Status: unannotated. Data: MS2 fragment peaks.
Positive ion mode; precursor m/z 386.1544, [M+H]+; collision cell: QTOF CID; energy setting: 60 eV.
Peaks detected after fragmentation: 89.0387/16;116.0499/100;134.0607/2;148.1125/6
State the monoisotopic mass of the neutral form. 385.1460
m/z 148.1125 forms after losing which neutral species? C10H10N2O3S
Which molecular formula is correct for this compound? C20H23N3O3S
Groups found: amide; nitrile; sulfonamide; benzene ring
Structure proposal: CCN(C(=O)CN(C)S(=O)(=O)Cc1ccc(C#N)cc1)c1ccccc1C
Which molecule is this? N-ethyl-2-[N-methyl(4-cyanophenyl)methanesulfonamido]-N-(2-methylphenyl)acetamide
